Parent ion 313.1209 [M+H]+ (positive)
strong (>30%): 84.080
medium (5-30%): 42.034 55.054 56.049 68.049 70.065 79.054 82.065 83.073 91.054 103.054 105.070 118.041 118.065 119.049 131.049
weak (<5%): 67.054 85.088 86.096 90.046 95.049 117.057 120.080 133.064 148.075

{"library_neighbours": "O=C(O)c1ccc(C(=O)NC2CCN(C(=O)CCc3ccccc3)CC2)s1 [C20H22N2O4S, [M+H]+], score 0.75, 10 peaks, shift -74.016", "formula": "C14H20N2O4S", "fragments": "105.070 C8H9+; 84.080 C5H10N+; 56.049 C3H6N+", "rdbe": "6", "smiles": "O=S(=O)(NCCc1cccc(C(=O)O)c1)N1CCCCC1", "instrument": "Orbitrap ID-X", "collision_energy": "60% (normalized)"}
